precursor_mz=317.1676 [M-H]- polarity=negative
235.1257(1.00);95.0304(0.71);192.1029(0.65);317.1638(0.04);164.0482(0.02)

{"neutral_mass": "318.1744", "candidate_formulas": "C19H27O2P (0.0 ppm), C11H23FN8S (-0.5 ppm), C13H26F4N2S (-1.3 ppm), C18H23FN2O2 (+1.6 ppm), C17H28ClFO2 (-4.1 ppm); 24 CHNOPSFCl formulas within 10 ppm", "formula": "C18H23FN2O2", "precursor_ion": "C18H22FN2O2-", "fragments": "192.1029 C11H14NO2-; 95.0304 C6H4F-", "smiles": "CC1CC1C(=O)N1CCCCC1C(=O)NCc1ccc(F)cc1", "instrument": "Bruker timsTOF Pro 2", "collision_energy": "40 eV", "ccs": "178.4"}
